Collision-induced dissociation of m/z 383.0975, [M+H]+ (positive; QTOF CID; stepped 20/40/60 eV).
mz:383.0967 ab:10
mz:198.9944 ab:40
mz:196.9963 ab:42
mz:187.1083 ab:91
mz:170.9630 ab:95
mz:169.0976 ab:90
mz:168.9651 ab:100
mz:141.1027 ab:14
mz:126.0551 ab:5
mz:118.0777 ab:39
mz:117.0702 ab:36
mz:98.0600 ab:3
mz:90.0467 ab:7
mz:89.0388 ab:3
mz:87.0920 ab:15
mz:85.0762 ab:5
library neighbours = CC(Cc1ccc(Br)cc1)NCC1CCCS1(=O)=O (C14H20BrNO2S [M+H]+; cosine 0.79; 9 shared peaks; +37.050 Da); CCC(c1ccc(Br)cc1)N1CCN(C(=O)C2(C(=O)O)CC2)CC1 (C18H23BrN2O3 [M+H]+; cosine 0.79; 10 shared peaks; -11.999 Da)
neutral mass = 382.0892
formula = C17H23BrN2O3
fragments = 196.9963 C9H10Br+, 187.1083 C8H15N2O3+, 169.0976 C8H13N2O2+, 168.9651 C7H6Br+, 118.0777 C9H10+
smiles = CCC(c1ccc(Br)cc1)N1CCN(C(=O)CCC(=O)O)CC1
